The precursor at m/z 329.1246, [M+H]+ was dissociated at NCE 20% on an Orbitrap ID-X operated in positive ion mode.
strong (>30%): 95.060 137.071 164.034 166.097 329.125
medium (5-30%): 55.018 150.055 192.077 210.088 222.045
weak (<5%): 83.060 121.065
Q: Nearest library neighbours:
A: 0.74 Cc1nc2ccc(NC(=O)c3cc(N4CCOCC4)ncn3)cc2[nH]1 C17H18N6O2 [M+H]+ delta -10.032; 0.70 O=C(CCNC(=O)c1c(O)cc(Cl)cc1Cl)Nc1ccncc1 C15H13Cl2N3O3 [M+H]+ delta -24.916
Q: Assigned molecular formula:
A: C16H16N4O4
Q: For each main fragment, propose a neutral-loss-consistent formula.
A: 166.097 C8H12N3O+, 137.071 C7H9N2O+, 95.060 C5H7N2+
Q: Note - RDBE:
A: 11
Q: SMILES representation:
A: O=C(Nc1ccc2c(c1)OCO2)N1CC(c2nc(C3CC3)no2)C1
